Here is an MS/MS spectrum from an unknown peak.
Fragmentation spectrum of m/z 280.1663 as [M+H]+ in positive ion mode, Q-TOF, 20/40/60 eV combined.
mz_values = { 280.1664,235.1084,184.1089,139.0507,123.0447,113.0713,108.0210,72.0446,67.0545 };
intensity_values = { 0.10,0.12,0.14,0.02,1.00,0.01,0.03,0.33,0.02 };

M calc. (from [M+H]+): 280.1663 - 1.0073 = 279.1590 Da
Candidates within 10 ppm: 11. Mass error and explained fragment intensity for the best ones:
C14H21N3O3 +2.6 ppm, 100%
C12H26NO4P -3.3 ppm, 39%
C9H22ClN7O +5.7 ppm, 100%
Candidate C14H21N3O3 preferred (+2.6 ppm, RDBE 6); candidates such as C9H22ClN7O achieve the same coverage only with more heteroatom kinds.
Formulas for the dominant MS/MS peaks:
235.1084 C12H15N2O3+, loss of dimethylamine or ethylamine (C2H7N)
184.1089 C8H14N3O2+, loss of C6H8O
123.0447 C7H7O2+, loss of C7H15N3O
72.0446 C3H6NO+, loss of C11H16N2O2
Each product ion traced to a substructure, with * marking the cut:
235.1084 *C(=O)N1CCN(C(=O)c2ccc(CC)o2)CC1
184.1089 *C(=O)N1CCN(C(=O)N(C)C)CC1
123.0447 *C(=O)c1ccc(CC)o1
72.0446 *C(=O)N(C)C
Compound: CCc1ccc(C(=O)N2CCN(C(=O)N(C)C)CC2)o1; Formula: C14H21N3O3
